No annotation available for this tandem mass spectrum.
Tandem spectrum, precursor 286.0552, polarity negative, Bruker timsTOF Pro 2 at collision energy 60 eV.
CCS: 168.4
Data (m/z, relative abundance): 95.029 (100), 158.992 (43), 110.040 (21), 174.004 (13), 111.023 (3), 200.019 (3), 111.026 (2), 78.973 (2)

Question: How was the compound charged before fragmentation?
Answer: [M-H]-
Question: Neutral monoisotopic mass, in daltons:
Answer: 287.0628
Question: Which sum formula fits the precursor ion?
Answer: C12H13FNO4S-
Question: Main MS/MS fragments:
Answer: 174.004 C6H5FNO2S-; 158.992 C6H4FO2S-; 95.029 C6H4F-
Question: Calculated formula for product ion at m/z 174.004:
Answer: C6H5FNO2S-
Question: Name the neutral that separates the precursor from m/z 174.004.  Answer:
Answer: C6H8O2
Question: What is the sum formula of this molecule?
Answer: C12H14FNO4S
Question: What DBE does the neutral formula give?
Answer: 6
Question: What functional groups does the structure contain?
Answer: carboxylic acid; sulfonamide; benzene ring; piperidine; aryl fluoride
Question: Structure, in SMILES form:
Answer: O=C(O)C1CCCN(S(=O)(=O)c2ccc(F)cc2)C1
